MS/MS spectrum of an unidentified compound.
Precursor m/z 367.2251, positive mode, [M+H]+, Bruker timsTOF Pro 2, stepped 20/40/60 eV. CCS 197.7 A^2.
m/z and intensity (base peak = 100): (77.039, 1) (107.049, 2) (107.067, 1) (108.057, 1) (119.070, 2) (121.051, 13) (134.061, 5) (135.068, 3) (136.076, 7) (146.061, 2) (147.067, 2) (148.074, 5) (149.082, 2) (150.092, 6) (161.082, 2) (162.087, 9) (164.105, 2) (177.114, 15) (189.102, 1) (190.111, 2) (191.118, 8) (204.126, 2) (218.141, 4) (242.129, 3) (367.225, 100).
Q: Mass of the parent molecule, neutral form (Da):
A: 366.2168
Q: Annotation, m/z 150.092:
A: C9H12NO+
Q: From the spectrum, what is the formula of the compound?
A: C20H26N6O
Q: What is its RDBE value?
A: 11
Q: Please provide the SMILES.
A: COc1cccc(N2CCN(c3ccc4nnc(C(C)(C)C)n4n3)CC2)c1
